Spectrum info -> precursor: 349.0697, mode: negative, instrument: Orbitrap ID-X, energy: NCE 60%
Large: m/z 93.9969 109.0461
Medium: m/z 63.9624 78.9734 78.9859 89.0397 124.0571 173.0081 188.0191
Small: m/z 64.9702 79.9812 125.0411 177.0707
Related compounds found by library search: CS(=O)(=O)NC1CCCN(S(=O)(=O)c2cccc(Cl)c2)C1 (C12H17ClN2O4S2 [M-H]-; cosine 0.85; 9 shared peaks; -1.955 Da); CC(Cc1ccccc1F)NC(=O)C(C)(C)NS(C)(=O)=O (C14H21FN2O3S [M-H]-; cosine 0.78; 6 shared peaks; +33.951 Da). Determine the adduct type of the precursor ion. [M-H]-. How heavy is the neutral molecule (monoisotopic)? 350.0770. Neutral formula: C13H19FN2O4S2. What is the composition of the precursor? C13H18FN2O4S2-. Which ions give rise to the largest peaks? 173.0081 C7H6FO2S-; 109.0461 C7H6F-; 93.9969 CH4NO2S-. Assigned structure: Cc1ccc(S(=O)(=O)N2CCCC(NS(C)(=O)=O)C2)cc1F.
